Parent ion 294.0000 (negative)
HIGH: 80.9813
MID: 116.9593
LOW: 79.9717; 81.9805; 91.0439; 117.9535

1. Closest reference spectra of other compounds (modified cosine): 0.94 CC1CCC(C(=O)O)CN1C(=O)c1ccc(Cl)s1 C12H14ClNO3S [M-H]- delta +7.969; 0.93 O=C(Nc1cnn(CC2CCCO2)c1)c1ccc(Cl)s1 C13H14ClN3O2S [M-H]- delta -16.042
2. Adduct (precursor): [M-H]-
3. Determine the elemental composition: C13H10ClNO3S
4. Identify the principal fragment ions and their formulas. 91.0439 C6H5N-, 80.9813 C4HS-
5. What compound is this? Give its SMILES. c1ccc(C(=O)OC)cc1NC(=O)c1ccc(Cl)s1
6. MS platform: Bruker timsTOF Pro 2
7. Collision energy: 60 eV
8. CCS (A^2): 166.2
